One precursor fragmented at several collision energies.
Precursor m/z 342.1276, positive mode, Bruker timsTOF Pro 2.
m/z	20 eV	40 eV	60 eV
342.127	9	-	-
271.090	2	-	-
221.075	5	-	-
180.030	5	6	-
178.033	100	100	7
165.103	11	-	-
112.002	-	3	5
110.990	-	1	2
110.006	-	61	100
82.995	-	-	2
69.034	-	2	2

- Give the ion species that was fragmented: [M+H]+
- Fragment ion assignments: 178.033 C9H8NOS+, 165.103 C9H13N2O+
- Which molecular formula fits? C18H19N3O2S
- Structure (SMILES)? Cc1oc(-c2ccsc2)nc1CN(C)CC(=O)Nc1ccccc1
